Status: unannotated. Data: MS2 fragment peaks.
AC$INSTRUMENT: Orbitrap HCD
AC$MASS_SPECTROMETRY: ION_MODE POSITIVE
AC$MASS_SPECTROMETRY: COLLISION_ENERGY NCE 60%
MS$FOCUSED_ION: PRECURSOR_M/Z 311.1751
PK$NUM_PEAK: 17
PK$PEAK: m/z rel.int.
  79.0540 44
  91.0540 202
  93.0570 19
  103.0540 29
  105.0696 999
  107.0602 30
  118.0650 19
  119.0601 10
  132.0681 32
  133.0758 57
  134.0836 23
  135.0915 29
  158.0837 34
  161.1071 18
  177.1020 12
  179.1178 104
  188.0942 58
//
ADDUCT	[M+H]+
FORMULA	C19H22N2O2
SMILES	O=C(CCc1ccccc1)Nc1ccccc1N1CCOCC1
NAME	N-(2-morpholin-4-ylphenyl)-3-phenylpropanamide
